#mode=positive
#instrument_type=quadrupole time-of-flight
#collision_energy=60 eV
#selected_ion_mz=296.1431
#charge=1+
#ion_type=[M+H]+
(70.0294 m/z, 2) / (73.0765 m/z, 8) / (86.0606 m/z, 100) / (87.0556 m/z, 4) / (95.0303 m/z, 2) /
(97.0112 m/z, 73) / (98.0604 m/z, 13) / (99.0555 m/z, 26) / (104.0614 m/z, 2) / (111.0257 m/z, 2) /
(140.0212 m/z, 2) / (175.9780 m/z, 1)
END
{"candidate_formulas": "C14H21N3O2S (+1.3 ppm), C11H19F2N3O4 (+5.0 ppm), C11H20ClF2N5 (-5.8 ppm), C16H19F2NO2 (-8.7 ppm); 23 CHNOPSFCl formulas within 10 ppm", "formula": "C14H21N3O2S", "fragments": "99.0555 C4H7N2O+, 98.0604 C5H8NO+, 97.0112 C5H5S+, 87.0556 C3H7N2O+, 86.0606 C4H8NO+, 73.0765 C3H9N2+", "smiles": "CC(CNC(=O)N1CCNC(=O)CC1)Cc1cccs1", "name": "N-[2-methyl-3-(thiophen-2-yl)propyl]-5-oxo-1,4-diazepane-1-carboxamide"}
